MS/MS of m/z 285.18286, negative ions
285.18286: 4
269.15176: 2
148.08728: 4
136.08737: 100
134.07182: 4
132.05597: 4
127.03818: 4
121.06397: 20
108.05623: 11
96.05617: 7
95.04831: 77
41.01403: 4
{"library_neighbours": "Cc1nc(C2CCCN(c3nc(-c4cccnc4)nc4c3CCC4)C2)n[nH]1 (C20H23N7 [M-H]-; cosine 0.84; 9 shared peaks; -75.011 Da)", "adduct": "[M-H]-", "neutral_mass": "286.1906", "candidate_formulas": "C15H22N6 (-1.6 ppm), C17H25F3 (-2.4 ppm), C14H26N2O4 (+3.1 ppm)", "formula": "C15H22N6", "fragments": "136.08737 C7H10N3-, 121.06397 C6H7N3-, 108.05623 C5H6N3-, 96.05617 C4H6N3-, 95.04831 C4H5N3-", "smiles": "Cc1nc(C2CCCN(c3cc(C(C)C)ncn3)C2)n[nH]1", "instrument": "Orbitrap ID-X", "collision_energy": "NCE 60%"}
